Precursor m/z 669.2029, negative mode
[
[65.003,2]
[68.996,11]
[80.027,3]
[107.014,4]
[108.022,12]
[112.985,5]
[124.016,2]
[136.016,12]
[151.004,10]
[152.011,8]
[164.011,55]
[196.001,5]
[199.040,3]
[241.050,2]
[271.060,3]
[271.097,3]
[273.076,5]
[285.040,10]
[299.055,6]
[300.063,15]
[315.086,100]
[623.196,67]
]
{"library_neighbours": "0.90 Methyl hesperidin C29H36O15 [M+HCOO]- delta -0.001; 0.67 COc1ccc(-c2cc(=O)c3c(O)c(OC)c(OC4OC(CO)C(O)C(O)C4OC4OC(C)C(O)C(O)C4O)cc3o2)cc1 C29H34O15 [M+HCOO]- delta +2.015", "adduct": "[M+HCOO]-", "formula": "C29H36O15", "smiles": "O=C(C=Cc1ccc(OC)c(O)c1)c1c(O)cc(OC2OC(COC3OC(C)C(O)C(O)C3O)C(O)C(O)C2O)cc1OC", "name": "Hesperidin methylchalcone", "instrument": "Orbitrap ID-X, MSn scans merged into one pseudo-MS2", "collision_energy": "NCE 15/20/40/60 merged"}
